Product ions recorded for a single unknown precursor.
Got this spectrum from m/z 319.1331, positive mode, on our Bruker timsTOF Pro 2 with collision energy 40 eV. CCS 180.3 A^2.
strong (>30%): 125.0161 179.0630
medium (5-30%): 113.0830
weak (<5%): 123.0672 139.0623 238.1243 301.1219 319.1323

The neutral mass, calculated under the [M+H]+ assumption, is 319.1331 - 1.0073 = 318.1258 Da.
formula_candidates=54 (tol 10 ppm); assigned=C16H19ClN4O; error=+3.4 ppm; rdbe=9
Identify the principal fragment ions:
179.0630 C11H12Cl+, loss of C5H8N4O
125.0161 C7H6Cl+, loss of C9H14N4O; chlorobenzyl
123.0672 C5H7N4+, loss of C11H13ClO
113.0830 C4H9N4+, loss of C12H11ClO
Substructure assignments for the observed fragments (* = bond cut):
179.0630 *C1(c2ccc(Cl)cc2)CCCC1
113.0830 *Nc1nc(C)n(C)n1
Conclusion: 1-(4-chlorophenyl)-N-(1,5-dimethyl-1H-1,2,4-triazol-3-yl)cyclopentane-1-carboxamide, C16H19ClN4O, Cc1nc(NC(=O)C2(c3ccc(Cl)cc3)CCCC2)nn1C.
